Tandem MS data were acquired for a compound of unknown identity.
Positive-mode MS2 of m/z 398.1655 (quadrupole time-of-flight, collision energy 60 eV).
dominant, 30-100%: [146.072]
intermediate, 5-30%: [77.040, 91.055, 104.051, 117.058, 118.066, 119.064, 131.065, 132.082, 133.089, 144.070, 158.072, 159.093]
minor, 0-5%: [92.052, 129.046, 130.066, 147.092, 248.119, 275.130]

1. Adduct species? [M+H]+
2. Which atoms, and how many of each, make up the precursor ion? C20H24N5O2S+
3. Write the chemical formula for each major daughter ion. 159.093 C10H11N2+, 146.072 C8H8N3+, 133.089 C9H11N+, 132.082 C9H10N+, 117.058 C8H7N+
4. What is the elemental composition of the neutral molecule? C20H23N5O2S
5. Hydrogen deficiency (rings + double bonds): 12
6. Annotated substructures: aniline nitrogen; sulfonamide; benzene ring
7. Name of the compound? 2-(ethanesulfonyl)-N-[(1-phenyl-1H-1,2,4-triazol-5-yl)methyl]-1,2,3,4-tetrahydroisoquinolin-5-amine
8. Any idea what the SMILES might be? CCS(=O)(=O)N1CCc2c(cccc2NCc2ncnn2-c2ccccc2)C1
